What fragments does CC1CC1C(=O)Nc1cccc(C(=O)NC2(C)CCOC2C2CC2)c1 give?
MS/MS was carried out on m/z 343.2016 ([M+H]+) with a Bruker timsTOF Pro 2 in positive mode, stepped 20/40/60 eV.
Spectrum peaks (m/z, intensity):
BIG PEAKS (> 30 %): 125.0966, 202.0871, 343.2024
MID-SIZE PEAKS (5–30 %): 79.0550, 81.0705, 83.0498, 91.0548, 124.1126, 174.0918, 219.1135
SMALL PEAKS (≤ 5 %): 92.0502, 107.0862, 131.0733, 201.1030, 313.1920, 325.1911
Collision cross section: 191.6
